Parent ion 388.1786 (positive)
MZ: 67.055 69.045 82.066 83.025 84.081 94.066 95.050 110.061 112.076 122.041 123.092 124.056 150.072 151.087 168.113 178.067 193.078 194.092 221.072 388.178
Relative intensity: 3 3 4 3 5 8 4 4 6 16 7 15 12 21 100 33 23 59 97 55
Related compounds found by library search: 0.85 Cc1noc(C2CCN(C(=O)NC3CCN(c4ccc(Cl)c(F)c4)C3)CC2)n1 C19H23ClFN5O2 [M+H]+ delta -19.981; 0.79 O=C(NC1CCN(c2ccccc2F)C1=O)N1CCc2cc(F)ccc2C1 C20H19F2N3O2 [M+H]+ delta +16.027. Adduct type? [M+H]+. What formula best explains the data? C19H22FN5O3. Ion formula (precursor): C19H23FN5O3+. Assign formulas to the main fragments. 221.072 C11H10FN2O2+, 194.092 C9H12N3O2+, 168.113 C8H14N3O+. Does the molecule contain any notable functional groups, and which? lactam; urea; benzene ring; piperidine; aryl fluoride. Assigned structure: Cc1noc(C2CCN(C(=O)NC3CCN(c4ccccc4F)C3=O)CC2)n1. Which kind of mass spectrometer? Bruker timsTOF Pro 2. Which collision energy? 20/40/60 eV combined. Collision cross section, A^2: 196.8.
